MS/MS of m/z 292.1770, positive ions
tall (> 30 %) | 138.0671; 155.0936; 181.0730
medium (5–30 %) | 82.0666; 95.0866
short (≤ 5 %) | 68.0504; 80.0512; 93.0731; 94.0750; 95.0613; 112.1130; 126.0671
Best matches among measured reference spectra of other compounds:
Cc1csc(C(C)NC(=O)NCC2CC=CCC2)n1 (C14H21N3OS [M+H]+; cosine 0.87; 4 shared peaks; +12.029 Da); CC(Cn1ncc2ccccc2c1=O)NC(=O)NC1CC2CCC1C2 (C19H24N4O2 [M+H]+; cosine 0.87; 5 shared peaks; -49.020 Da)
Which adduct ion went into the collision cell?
[M+H]+
Neutral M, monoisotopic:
291.1695
Identify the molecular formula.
C14H21N5O2
Annotate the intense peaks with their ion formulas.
181.0730 C7H9N4O2+; 155.0936 C6H11N4O+; 138.0671 C6H8N3O+; 95.0866 C7H11+; 82.0666 C5H8N+
Elucidated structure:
CC1CC=CCC1NC(=O)NCc1n[nH]c(=O)n1C1CC1
Instrument:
Bruker timsTOF Pro 2
Collision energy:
stepped 20/40/60 eV
Collision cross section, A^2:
244.7
